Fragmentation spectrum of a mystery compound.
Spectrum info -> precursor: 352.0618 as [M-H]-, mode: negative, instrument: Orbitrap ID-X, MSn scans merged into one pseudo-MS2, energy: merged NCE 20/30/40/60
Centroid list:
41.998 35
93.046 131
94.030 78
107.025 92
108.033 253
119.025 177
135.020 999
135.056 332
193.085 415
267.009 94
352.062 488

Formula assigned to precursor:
C16H16Cl2N3O2-
Annotate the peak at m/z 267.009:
C12H9Cl2N2O-
From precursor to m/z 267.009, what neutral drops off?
C4H7NO
Characteristic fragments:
41.998 = cyanate
Best-fit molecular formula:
C16H17Cl2N3O2
How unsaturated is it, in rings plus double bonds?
9
Which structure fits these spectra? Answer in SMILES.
CC(N)CC(=O)Nc1ccc(=O)n(Cc2ccc(Cl)c(Cl)c2)c1
